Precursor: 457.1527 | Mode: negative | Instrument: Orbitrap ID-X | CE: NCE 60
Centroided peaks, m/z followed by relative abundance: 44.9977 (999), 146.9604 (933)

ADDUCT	[M+HCOO]-
FORMULA	C21H21FN4O4
GROUPS	amide; benzene ring; piperazine; furan; pyrazole; aryl fluoride
SMILES	CCOc1cn(-c2ccc(F)cc2)nc1C(=O)N1CCN(C(=O)c2ccco2)CC1
